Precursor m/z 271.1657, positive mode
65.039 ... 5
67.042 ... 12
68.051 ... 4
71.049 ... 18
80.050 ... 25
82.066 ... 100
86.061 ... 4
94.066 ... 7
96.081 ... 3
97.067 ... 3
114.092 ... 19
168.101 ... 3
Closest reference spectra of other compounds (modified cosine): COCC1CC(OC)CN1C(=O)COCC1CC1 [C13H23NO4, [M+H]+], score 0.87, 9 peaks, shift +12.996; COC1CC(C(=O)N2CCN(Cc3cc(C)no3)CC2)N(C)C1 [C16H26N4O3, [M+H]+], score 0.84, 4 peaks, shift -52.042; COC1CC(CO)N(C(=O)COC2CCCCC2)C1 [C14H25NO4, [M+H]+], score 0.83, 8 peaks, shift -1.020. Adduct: [M+H]+. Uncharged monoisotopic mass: 270.1580. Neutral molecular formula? C13H22N2O4. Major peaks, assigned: 114.092 C6H12NO+; 82.066 C5H8N+; 80.050 C5H6N+; 71.049 C4H7O+; 67.042 C4H5N+. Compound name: 1-{3-[(2S,4R)-4-methoxy-2-(methoxymethyl)pyrrolidine-1-carbonyl]azetidin-1-yl}ethan-1-one. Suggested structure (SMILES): C(=O)(C1CN(C(C)=O)C1)N1CC(OC)CC1COC. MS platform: Bruker timsTOF Pro 2. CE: 60 eV. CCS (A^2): 163.8.
